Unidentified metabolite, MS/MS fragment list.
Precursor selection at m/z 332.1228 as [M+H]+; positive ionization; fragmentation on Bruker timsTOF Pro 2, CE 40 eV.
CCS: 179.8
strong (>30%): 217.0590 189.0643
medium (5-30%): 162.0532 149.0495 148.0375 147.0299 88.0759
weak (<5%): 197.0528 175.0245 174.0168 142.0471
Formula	C14H16F3N3O3
Smiles	CC(NC(=O)c1ccncc1C(F)(F)F)C(=O)N1CCOCC1
Name	N-[1-(morpholin-4-yl)-1-oxopropan-2-yl]-3-(trifluoromethyl)pyridine-4-carboxamide
